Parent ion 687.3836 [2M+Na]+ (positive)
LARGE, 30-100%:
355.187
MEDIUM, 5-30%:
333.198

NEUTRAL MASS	332.1961
FORMULA	C16H24N6O2
INSTRUMENT	Bruker timsTOF Pro 2
COLLISION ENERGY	20 eV
CCS	226.5
